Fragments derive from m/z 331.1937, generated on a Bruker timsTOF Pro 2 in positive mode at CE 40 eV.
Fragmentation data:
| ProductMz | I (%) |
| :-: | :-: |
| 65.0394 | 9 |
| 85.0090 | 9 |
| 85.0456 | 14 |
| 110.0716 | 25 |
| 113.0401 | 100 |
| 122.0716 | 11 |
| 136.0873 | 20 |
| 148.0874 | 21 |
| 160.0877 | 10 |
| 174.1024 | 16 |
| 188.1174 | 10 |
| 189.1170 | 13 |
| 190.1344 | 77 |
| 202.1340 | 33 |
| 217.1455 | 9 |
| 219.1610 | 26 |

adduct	[M+H]+
formula	C18H23FN4O
groups	amide; pyrrolidine
smiles	O=C(C(F)=C1CCC1)N1CC(c2nc(C3CC3)n[nH]2)C(C2CC2)C1
